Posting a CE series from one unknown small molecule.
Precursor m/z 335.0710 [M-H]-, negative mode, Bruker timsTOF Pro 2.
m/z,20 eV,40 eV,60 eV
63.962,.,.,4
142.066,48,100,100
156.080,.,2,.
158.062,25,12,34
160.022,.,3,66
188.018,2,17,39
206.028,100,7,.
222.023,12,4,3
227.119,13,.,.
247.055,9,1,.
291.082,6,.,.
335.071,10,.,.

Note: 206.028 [C10H8NO2S-] is the top peak at low CE, replaced by 142.066 [C10H8N-] once the energy is high.
FRAGMENTS	206.028 C10H8NO2S-, 188.018 C10H6NOS-, 160.022 C9H6NS-, 142.066 C10H8N-
FORMULA	C15H16N2O5S
SMILES	Cc1ccc2ncccc2c1S(=O)(=O)N1CCOCC1C(=O)O
